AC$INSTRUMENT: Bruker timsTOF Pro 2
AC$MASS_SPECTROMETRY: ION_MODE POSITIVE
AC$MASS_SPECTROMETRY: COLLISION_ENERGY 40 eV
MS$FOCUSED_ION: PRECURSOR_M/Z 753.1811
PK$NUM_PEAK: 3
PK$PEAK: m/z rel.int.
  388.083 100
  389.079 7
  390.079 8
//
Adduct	[2M+Na]+
Formula	C18H15N5O2S
